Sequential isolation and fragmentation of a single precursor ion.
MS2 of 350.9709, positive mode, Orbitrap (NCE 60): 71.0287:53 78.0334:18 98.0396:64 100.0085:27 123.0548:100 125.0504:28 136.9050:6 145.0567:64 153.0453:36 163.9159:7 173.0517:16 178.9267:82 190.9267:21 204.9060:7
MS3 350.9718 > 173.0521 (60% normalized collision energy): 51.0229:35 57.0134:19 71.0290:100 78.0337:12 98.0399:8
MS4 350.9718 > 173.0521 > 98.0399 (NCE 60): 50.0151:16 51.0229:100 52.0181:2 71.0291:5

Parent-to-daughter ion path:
C10H10BrF2N4OS+ -(C3H3BrN2S)-> C7H7F2N2O+ -(C2H2FNO)-> C5H5FN+
1. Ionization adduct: [M+H]+
2. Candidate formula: C10H9BrF2N4OS
3. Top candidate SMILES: c1c(C(F)F)nn(CC(=O)Nc2ncc(Br)s2)c1C
